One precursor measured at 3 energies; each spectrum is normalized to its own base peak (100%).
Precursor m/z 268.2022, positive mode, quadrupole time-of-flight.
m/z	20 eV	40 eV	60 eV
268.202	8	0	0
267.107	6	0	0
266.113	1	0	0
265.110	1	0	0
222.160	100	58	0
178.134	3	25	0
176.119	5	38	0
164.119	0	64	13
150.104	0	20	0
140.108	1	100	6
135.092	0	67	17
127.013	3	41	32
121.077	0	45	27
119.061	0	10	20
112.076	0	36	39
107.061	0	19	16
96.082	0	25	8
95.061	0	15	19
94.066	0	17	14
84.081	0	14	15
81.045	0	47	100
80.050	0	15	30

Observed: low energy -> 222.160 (C12H20N3O+) base peak; high energy -> 81.045 (C4H5N2+) base peak.
1. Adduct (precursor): [M+H]+
2. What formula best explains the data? C14H25N3O2
3. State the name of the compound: 1-(2,2-diethoxyethyl)-3-(1H-pyrazol-5-yl)piperidine
4. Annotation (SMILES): CCOC(CN1CCCC(c2ccn[nH]2)C1)OCC
